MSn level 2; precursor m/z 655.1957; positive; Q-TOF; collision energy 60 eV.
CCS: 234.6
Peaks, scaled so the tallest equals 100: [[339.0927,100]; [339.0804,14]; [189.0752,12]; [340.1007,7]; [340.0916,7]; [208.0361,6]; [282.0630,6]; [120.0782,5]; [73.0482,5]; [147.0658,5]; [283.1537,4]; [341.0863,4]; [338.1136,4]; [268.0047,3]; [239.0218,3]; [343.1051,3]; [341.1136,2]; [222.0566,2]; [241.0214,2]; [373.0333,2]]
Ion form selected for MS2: [2M+Na]+. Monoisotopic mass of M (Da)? 316.1035. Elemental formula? C14H15F3N2O3. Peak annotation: 339.0927 C14H15F3N2NaO3+, 120.0782 C6H11NNa+. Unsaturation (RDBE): 7. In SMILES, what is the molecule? NC(=O)C1CCN(C(=O)COc2ccc(C(F)(F)F)cc2)C1.
